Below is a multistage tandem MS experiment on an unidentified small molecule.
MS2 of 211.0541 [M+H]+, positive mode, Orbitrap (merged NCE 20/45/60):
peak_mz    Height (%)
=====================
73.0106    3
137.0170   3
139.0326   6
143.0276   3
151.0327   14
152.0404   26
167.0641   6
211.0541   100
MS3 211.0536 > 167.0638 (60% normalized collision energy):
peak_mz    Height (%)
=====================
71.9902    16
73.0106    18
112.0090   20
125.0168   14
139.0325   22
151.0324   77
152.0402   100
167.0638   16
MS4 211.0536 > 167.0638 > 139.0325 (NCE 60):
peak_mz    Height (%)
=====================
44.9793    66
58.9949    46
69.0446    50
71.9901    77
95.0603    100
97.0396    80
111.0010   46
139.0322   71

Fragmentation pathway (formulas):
C9H11N2O2S+ -(CO2)-> C8H11N2S+ -(C2H4)-> C6H7N2S+
formula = C9H10N2O2S
smiles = CCc1nc2sc(C)cn2c1C(=O)O
